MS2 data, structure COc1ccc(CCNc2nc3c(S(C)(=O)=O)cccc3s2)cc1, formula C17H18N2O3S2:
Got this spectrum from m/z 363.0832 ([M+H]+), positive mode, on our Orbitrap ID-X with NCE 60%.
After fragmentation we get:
'79.0540','26' C6H7+
'91.0540','2' C7H7+
'95.0489','5' C6H7O+
'103.0540','20' C8H7+
'105.0696','94' C8H9+
'120.0567','14' C8H8O+
'135.0802','100' C9H11O+
